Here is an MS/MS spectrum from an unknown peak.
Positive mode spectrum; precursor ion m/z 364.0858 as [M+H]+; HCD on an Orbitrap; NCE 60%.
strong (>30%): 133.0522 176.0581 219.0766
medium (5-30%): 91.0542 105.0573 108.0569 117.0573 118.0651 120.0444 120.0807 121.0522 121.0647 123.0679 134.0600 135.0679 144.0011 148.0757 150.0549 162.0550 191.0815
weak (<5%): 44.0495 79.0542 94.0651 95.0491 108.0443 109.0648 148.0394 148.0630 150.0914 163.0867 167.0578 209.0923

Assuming [M+H]+, what neutral mass results? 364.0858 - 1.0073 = 363.0785 Da.
Mass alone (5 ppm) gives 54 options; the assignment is C17H15ClFN3O3, error -0.2 ppm, RDBE 11.
Working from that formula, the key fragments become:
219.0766 C11H11N2O3+, loss of C6H5ClFN
191.0815 C10H11N2O2+, loss of C7H5ClFNO
148.0757 C9H10NO+, loss of C8H6ClFN2O2
120.0444 C7H6NO+, loss of C10H10ClFN2O2
117.0573 C8H7N+, loss of C9H9ClFN2O3
Structural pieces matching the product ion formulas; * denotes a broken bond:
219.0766 *C(=O)c1ccc(OC)c(N2CCNC2=O)c1
191.0815 *c1ccc(OC)c(N2CCNC2=O)c1
Output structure COc1ccc(C(=O)Nc2cccc(F)c2Cl)cc1N1CCNC1=O, formula C17H15ClFN3O3.
